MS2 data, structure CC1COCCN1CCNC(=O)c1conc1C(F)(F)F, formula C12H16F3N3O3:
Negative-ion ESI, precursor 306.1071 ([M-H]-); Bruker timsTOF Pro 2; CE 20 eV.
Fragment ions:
Ion m/z	136.002	167.119	211.109
rel. int.	18.6	51.1	100.0
CCS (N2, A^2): 174.5
